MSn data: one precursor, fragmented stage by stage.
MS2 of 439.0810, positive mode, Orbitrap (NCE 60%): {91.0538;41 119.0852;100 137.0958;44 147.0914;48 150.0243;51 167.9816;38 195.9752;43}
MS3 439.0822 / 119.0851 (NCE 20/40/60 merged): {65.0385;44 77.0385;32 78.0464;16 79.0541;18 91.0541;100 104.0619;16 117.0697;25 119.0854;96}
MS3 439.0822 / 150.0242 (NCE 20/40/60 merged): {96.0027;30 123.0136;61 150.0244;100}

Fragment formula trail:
C19H23N2O4S3+, minus C10H12N2O4S3 gives C9H11+
C19H23N2O4S3+, minus C12H17O4S2 gives C7H6N2S+
Question: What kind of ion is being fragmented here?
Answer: [M+H]+
Question: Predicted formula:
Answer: C19H22N2O4S3
Question: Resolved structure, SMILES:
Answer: CCCS(=O)(=O)c1nc2ccc(NS(=O)(=O)c3cc(C)c(C)cc3C)cc2s1
Question: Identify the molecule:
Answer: 2,4,5-TRIMETHYL-N-[2-(PROPANE-1-SULFONYL)-1,3-BENZOTHIAZOL-6-YL]BENZENE-1-SULFONAMIDE
